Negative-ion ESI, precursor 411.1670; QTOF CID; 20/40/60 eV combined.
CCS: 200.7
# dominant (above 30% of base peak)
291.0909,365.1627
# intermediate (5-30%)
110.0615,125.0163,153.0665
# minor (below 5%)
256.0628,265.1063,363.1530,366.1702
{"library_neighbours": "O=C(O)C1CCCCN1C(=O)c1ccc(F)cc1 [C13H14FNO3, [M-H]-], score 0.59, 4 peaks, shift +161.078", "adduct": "[M+HCOO]-", "formula": "C19H27ClN2O3", "fragments": "365.1627 C19H26ClN2O3-; 291.0909 C15H16ClN2O2-; 110.0615 C6H8NO-", "groups": "amide, carbamate, benzene ring, piperidine, aryl chloride", "smiles": "CC(C)(C)OC(=O)N1CCCC(C(=O)NCCc2ccc(Cl)cc2)C1"}
